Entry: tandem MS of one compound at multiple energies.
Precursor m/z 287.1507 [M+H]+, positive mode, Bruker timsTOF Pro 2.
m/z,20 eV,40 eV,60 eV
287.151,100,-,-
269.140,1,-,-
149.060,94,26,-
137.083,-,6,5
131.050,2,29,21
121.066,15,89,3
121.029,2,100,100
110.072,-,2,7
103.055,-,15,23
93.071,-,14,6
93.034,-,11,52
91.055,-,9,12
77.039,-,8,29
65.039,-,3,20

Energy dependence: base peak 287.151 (C15H19N4O2+) at low CE -> 121.029 (C7H5O2+) at high CE.
fragments	149.060 C9H9O2+; 131.050 C9H7O+; 121.066 C8H9O+; 121.029 C7H5O2+; 103.055 C8H7+; 93.071 C7H9+; 93.034 C6H5O+; 91.055 C7H7+
formula	C15H18N4O2
name	2-ethoxy-N-({5H,6H,7H-pyrrolo[2,1-c][1,2,4]triazol-3-yl}methyl)benzamide
smiles	c1cccc(C(=O)NCc2nnc3n2CCC3)c1OCC
